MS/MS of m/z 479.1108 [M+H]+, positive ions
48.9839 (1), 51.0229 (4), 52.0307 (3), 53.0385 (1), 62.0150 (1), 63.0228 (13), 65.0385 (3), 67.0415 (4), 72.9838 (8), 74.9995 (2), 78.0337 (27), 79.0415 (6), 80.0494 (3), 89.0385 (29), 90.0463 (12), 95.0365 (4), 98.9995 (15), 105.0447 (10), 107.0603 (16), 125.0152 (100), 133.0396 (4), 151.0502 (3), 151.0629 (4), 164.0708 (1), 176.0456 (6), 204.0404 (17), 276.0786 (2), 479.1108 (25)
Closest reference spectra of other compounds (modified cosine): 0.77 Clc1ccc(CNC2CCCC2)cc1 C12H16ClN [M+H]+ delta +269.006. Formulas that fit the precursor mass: C13H17F2N10O6P (-0.6 ppm), C24H19ClN4O5 (-1.8 ppm), C17H19ClN10O3S (-3.3 ppm), C11H16F5N10O4P (+4.5 ppm), C18H23FN2O10S (-4.6 ppm); 225 CHNOPSFCl formulas within 5 ppm. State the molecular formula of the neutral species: C24H19ClN4O5. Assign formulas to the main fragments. 125.0152 C7H6Cl+; 89.0385 C7H5+; 78.0337 C5H4N+. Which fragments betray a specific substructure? 125.0152 = chlorobenzyl. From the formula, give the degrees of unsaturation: 17. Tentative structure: c1ccc2c(n1)c(=O)n(Cc1ccc(Cl)cc1)c(=O)n2CC(=O)Nc1ccc2c(c1)OCCO2. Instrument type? Orbitrap ID-X, MSn scans merged into one pseudo-MS2. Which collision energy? NCE 20/40/45/60 merged.
